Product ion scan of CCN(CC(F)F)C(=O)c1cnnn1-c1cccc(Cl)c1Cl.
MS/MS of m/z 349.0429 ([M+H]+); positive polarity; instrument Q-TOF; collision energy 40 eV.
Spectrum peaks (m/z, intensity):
{88.0193, 0.36} = C3H3FNO+; {108.0259, 1.00} = C3H4F2NO+; {131.0418, 0.04}; {136.0573, 0.14} = C5H8F2NO+
{144.9611, 0.04} = C6H3Cl2+; {151.0188, 0.04}; {159.0732, 0.03}; {164.0264, 0.03}
{200.0035, 0.04}; {213.9936, 0.17} = C8H6Cl2N3+; {321.0116, 0.02} = C11H9Cl2F2N4O+; {349.0424, 0.18} = C13H13Cl2F2N4O+
CCS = 167.9
